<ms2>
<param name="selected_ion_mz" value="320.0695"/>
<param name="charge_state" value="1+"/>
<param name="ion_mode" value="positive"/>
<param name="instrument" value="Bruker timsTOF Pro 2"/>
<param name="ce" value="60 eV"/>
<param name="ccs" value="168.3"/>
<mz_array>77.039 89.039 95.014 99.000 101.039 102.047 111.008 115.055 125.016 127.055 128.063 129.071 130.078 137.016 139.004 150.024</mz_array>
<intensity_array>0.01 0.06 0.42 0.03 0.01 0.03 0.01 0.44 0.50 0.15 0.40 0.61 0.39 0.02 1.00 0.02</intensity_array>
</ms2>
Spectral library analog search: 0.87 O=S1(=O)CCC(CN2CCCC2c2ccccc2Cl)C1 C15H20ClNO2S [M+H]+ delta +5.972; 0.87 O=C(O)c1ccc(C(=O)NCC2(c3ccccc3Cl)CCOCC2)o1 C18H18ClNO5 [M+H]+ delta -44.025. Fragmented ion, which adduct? [M+H]+. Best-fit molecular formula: C16H14ClNO4. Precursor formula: C16H15ClNO4+. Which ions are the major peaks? 139.004 C6H3O4+; 129.071 C10H9+; 125.016 C7H6Cl+; 115.055 C9H7+; 95.014 C5H3O2+. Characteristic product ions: 125.016 = chlorobenzyl. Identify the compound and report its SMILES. o1c(C(=O)O)ccc1C(=O)N1CCCC1c1ccccc1Cl.
